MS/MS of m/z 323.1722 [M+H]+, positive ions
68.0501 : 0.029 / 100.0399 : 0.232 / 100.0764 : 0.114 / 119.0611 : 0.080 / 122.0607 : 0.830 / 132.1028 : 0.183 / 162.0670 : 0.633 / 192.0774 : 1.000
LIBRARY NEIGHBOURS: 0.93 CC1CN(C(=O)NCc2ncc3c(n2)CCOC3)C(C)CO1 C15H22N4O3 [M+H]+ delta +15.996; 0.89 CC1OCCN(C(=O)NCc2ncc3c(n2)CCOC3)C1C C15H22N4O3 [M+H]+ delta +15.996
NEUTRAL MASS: 322.1641
FORMULA: C15H22N4O4
SMILES: COC1CN(C(=O)NCc2ncc3c(n2)CCOC3)CC1OC
NAME: (3R,4S)-3,4-dimethoxy-N-({5H,7H,8H-pyrano[4,3-d]pyrimidin-2-yl}methyl)pyrrolidine-1-carboxamide
INSTRUMENT: Bruker timsTOF Pro 2
COLLISION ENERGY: 40 eV
CCS: 179.2
